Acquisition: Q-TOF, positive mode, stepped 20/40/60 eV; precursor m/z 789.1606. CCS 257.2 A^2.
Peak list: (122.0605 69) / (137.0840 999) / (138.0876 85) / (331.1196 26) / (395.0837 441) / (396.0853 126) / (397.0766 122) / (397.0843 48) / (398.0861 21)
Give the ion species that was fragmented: [2M+H]+. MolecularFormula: C18H19ClN2O4S. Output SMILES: c1ccc(OC)c(N(C)S(=O)(=O)c2ccc(Cl)c(C(=O)N3CCC3)c2)c1.
